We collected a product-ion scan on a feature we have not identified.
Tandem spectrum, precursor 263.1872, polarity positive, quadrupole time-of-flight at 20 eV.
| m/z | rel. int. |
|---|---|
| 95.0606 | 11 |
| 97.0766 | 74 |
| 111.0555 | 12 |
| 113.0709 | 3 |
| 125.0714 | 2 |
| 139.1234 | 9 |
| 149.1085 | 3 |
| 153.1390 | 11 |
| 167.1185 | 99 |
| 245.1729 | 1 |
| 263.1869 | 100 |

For [M+H-H2O]+ the neutral molecule weighs 263.1872 + 17.0033 = 280.1905.
Within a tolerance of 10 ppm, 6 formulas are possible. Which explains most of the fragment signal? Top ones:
C14H24N4O2 +2.0 ppm, 99%
C11H25FN4O3 -2.1 ppm, 44%
C12H29N2O3P -3.9 ppm, 43%
C13H29ClN2O2 -4.5 ppm, 0%
C13H28O6 +6.8 ppm, 0%
On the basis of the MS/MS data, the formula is C14H24N4O2 (+2.0 ppm; 5 rings and double bonds).
Formulas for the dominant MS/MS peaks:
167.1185 C9H15N2O+, loss of C5H8N2
153.1390 C9H17N2+, loss of C5H6N2O
139.1234 C8H15N2+, loss of C6H8N2O
111.0555 C5H7N2O+, loss of C9H16N2
97.0766 C5H9N2+, loss of C9H14N2O
95.0606 C5H7N2+, loss of C9H16N2O
Rough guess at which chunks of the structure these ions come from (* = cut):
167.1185 *CC(=O)NC(CN)C1CCCC1
111.0555 *OCc1nccn1C
97.0766 *Cc1nccn1C
95.0606 *Cc1nccn1C
Record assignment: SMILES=Cn1ccnc1COCC(=O)NC(CN)C1CCCC1; formula=C14H24N4O2
Mirror-image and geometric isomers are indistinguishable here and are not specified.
